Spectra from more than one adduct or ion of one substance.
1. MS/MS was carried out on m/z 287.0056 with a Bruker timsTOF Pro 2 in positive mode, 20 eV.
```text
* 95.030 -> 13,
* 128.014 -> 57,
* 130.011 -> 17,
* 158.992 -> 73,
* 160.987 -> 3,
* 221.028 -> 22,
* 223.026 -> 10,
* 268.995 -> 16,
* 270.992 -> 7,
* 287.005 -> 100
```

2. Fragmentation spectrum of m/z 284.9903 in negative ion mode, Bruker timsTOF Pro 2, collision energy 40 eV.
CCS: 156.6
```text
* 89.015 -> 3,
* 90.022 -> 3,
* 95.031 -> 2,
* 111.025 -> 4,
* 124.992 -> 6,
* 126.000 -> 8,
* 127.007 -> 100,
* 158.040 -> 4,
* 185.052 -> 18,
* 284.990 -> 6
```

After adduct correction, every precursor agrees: 285.9983 from 287.0056 as [M+H]+, 285.9976 from 284.9903 as [M-H]-.
{"formula": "C11H8ClFN2O2S", "fragments": "from the [M+H]+ precursor, 268.995 C11H7ClFN2OS+; 158.992 C6H4FO2S+; 95.030 C6H4F+", "smiles": "c1(Cl)ccc(NS(=O)(=O)c2ccc(F)cc2)nc1", "name": "N-(5-chloropyridin-2-yl)-4-fluorobenzene-1-sulfonamide"}
